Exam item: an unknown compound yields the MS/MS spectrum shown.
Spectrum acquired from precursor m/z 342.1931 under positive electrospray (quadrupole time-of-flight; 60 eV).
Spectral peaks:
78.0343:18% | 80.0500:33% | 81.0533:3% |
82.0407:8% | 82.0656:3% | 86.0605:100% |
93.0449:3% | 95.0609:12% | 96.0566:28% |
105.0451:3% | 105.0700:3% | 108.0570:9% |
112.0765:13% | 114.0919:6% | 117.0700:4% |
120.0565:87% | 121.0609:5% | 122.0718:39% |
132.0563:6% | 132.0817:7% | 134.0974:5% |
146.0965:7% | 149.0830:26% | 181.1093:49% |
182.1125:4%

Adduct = [M+H]+
Formula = C18H23N5O2
Smiles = [nH]1ncnc1C1CC(OC)CN1CC(=O)N1CCc2ccccc2C1
